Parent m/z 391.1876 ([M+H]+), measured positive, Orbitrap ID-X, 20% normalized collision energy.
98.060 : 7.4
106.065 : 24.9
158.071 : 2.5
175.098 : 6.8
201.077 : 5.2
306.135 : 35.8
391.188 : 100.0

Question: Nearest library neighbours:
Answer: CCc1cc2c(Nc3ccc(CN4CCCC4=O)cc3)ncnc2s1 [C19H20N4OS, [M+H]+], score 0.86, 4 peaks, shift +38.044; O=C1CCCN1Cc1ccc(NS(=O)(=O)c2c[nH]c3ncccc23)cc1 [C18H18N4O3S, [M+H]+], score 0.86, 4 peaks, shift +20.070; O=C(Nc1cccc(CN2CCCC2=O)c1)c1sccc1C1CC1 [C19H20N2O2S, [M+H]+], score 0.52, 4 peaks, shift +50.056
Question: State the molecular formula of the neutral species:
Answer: C21H22N6O2
Question: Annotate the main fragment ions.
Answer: 306.135 C17H16N5O+; 201.077 C10H9N4O+; 175.098 C9H11N4+; 106.065 C7H8N+; 98.060 C5H8NO+
Question: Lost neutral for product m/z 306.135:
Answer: C4H7NO
Question: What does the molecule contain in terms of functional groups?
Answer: lactam, urea, benzene ring, pyridine, imidazole
Question: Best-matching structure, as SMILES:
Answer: O=C(NCc1ccc(-n2ccnc2)nc1)Nc1ccc(CN2CCCC2=O)cc1
